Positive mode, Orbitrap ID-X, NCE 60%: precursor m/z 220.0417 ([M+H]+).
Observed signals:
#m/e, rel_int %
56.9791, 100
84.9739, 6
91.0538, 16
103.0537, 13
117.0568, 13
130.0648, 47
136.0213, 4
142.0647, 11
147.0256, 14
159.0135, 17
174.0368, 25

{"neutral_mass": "219.0354", "precursor_ion": "C11H10NO2S+", "fragments": "174.0368 C10H8NS+, 159.0135 C9H5NS+, 91.0538 C7H7+", "neutral_losses": "CH2O2 (formic acid (or H2O + CO)) to 174.0368", "formula": "C11H9NO2S", "rdbe": "8", "groups": "carboxylic acid; benzene ring; thiazole", "smiles": "Cc1ccc(-c2nc(C(=O)O)cs2)cc1"}
